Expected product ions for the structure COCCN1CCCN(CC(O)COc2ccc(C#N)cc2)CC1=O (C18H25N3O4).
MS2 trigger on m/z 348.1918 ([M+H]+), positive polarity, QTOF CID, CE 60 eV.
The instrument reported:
ms2 <- data.frame(mz = c(70.067, 72.082, 77.039, 82.066, 84.081, 88.076, 100.076, 102.034, 102.092, 103.055, 104.050, 119.037, 120.045, 130.041, 130.066, 132.045),
  intensity = c(13, 12, 22, 25, 11, 22, 22, 100, 53, 28, 43, 18, 59, 25, 44, 49),
  ann = c("C4H8N+", "C4H10N+", "C6H5+", "C5H8N+", "C5H10N+", "C4H10NO+", "C5H10NO+", "C7H4N+", "C5H12NO+", "C8H7+", "C7H6N+", "C7H5NO+", "C7H6NO+", NA, "C9H8N+", "C8H6NO+"))
